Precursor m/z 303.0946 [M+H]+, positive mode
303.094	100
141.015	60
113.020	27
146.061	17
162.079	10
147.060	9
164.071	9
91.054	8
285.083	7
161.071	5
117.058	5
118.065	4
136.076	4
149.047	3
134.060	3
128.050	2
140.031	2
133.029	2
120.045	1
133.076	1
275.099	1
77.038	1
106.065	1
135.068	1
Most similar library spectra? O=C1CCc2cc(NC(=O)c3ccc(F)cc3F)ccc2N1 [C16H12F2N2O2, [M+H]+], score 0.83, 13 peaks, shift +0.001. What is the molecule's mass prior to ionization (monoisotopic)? 302.0867. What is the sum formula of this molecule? C16H12F2N2O2. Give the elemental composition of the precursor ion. C16H13F2N2O2+. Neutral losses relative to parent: H2O (water) to 285.083. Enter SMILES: c1cc(F)cc(C(=O)Nc2ccc3c(c2)CC(=O)N3C)c1F. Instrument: Bruker timsTOF Pro 2. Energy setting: 20/40/60 eV combined. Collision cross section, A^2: 172.7.
